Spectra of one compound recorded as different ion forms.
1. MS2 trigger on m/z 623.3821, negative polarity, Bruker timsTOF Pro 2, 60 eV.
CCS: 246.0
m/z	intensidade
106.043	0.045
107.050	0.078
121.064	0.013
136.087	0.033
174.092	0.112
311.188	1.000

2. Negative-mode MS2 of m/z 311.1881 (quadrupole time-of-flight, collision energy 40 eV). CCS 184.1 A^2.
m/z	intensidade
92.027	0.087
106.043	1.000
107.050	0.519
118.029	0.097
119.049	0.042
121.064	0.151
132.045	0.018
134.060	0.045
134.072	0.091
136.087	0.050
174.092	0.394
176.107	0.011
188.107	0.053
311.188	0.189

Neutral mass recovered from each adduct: 312.1947 from 623.3821 as [2M-H]-; 312.1954 from 311.1881 as [M-H]-.
formula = C18H24N4O
fragments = from the [M-H]- precursor, 174.092 C11H12NO-, 121.064 C8H9O-, 118.029 C7H4NO-, 107.050 C7H7O-, 106.043 C5H4N3-
smiles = Cn1c(CN(Cc2cccc(O)c2)CC2CC2)nnc1C1CC1
